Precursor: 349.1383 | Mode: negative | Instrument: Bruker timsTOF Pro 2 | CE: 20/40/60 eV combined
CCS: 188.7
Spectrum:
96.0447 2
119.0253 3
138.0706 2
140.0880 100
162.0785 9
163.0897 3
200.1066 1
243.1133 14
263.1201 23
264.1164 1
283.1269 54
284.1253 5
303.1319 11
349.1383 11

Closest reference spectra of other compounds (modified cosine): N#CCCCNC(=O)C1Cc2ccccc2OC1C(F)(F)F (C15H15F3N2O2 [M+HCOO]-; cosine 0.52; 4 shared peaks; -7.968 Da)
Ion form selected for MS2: [M+HCOO]-
Elemental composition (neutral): C14H19F3N2O2
What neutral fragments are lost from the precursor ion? CH2O2 (formic acid from the adduct) to 303.1319
Tentative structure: O=C(NCc1ccco1)NC1CCCCC1CC(F)(F)F
Substance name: 3-[(furan-2-yl)methyl]-1-[(1S,2S)-2-(2,2,2-trifluoroethyl)cyclohexyl]urea
